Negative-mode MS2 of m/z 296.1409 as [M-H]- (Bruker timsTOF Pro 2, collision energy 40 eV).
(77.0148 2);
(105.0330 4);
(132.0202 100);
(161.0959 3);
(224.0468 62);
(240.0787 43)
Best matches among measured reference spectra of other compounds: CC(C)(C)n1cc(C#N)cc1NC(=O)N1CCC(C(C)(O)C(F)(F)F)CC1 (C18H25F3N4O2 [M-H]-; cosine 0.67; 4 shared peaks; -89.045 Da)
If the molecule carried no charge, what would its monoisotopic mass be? 297.1477
Which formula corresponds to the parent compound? C17H19N3O2
What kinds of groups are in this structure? amide; methoxy; nitrile; benzene ring
Structure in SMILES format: COc1cccc(C(=O)Nc2cc(C#N)cn2C(C)(C)C)c1
